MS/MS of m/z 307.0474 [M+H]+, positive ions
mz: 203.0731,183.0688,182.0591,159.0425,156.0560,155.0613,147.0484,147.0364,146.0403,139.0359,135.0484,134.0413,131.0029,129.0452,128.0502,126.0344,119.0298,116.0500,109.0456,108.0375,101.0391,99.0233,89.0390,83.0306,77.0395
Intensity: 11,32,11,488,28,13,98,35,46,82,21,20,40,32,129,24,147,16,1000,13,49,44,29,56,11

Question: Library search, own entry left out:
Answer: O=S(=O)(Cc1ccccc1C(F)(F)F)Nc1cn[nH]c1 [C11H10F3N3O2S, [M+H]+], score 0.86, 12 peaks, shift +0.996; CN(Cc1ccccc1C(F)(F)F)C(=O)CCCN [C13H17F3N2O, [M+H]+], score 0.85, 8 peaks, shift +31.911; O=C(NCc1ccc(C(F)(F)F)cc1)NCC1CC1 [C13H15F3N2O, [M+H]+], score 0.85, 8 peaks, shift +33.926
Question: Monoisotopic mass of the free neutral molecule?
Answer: 306.0398
Question: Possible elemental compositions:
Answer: C10H9F3N4O2S (+1.0 ppm), C8H14F3N2O3PS (-4.4 ppm), C8H15FO9S (-6.4 ppm), C17H10ClF3 (-7.2 ppm); 76 CHNOPSFCl formulas within 10 ppm
Question: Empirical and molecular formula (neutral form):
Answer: C10H9F3N4O2S
Question: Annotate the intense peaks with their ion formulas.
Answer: 159.0425 C8H6F3+; 139.0359 C8H5F2+; 131.0029 C2H3N4OS+
Question: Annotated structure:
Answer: FC(F)(F)c1ccccc1CS(=O)(=O)Nc1nnc[nH]1
Question: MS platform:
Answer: Bruker timsTOF Pro 2
Question: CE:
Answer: 60 eV
Question: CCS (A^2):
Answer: 155.4
